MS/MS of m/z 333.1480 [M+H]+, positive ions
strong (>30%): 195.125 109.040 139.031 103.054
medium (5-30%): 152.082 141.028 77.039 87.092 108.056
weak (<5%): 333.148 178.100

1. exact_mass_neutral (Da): 332.1404
2. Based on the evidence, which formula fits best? C17H21ClN4O
3. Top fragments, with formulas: 195.125 C9H15N4O+; 139.031 C8H8Cl+; 109.040 C5H5N2O+
4. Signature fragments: 77.039 = phenyl
5. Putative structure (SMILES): Cc1cc(C(=O)N2CCN(C(C)c3ccc(Cl)cc3)CC2)[nH]n1
6. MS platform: Bruker timsTOF Pro 2
7. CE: stepped 20/40/60 eV
8. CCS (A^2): 184.4
